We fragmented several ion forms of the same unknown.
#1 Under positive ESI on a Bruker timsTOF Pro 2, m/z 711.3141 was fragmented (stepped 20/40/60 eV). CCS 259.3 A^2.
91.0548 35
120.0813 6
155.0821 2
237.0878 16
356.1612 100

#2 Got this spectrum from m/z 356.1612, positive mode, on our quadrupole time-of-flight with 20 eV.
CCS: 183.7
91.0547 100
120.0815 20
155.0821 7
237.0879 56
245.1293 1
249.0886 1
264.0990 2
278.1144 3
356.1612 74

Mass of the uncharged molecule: 355.1534 from 711.3141 as [2M+H]+; 355.1539 from 356.1612 as [M+H]+.
Formula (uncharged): C19H21N3O4. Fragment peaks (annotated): from the [2M+H]+ precursor, 356.1612 C19H22N3O4+, 120.0813 C8H10N+, 91.0548 C7H7+. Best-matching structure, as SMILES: O=C1CC(C(=O)N2CC(c3cc(CO)on3)C2)CN1Cc1ccccc1.
